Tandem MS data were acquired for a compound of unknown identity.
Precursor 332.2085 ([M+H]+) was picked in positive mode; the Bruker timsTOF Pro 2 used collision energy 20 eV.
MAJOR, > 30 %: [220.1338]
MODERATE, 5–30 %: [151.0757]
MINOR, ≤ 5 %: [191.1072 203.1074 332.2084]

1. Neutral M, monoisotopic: 331.2008
2. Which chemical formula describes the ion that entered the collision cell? C17H26N5O2+
3. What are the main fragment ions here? 220.1338 C13H18NO2+, 151.0757 C9H11O2+
4. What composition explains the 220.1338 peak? C13H18NO2+
5. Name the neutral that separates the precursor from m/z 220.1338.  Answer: C4H8N4
6. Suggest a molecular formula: C17H25N5O2
7. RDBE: 8
8. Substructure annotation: methoxy; tertiary amine; benzene ring; pyrrolidine
9. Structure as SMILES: n1nc(CN2CCCC2c2cc(OC)ccc2OC)n(CCC)n1
10. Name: 5-{[2-(2,5-dimethoxyphenyl)pyrrolidin-1-yl]methyl}-1-propyl-1H-1,2,3,4-tetrazole
